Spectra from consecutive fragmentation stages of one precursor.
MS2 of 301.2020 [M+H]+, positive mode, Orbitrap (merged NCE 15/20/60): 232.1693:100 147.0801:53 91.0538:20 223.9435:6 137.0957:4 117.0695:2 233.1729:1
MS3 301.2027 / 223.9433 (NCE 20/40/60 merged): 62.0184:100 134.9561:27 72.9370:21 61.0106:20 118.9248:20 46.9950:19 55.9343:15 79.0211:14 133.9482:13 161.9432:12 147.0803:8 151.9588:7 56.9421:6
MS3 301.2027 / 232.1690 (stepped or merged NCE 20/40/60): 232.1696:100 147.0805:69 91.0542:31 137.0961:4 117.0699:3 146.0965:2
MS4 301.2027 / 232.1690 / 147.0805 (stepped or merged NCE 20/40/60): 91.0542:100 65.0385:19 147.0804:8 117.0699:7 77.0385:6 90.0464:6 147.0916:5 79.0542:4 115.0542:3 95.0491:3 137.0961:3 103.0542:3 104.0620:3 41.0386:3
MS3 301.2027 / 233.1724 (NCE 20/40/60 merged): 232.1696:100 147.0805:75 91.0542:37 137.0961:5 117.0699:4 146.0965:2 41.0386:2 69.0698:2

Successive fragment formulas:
C17H25N4O+, minus C2H3N3 gives C15H22NO+, minus C5H11N gives C10H11O+
- Suggest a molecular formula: C17H24N4O
- Suggested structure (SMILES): CCCc1ccc(C(=O)NC(Cn2ccnn2)C(C)C)cc1
